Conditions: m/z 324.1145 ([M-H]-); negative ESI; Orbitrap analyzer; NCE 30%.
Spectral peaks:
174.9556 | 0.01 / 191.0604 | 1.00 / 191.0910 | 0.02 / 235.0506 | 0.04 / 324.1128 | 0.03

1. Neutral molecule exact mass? 325.1215
2. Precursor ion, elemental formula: C21H14N3O-
3. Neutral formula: C21H15N3O
4. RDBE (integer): 16
5. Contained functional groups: amide; nitrile; benzene ring; pyridine
6. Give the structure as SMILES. c12c(C#N)cc(C(=O)Nc3ccccc3C)n1ccc1ccccc12
